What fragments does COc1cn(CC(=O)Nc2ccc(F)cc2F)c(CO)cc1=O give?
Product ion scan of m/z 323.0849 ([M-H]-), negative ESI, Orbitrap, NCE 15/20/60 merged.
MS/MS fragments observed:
88.019 3
94.029 3
96.045 5
106.029 3
107.037 3
108.025 3
109.016 9
122.024 6
123.032 5
124.040 13
128.031 24
134.024 4
135.032 9
138.055 13
194.045 100
323.084 14
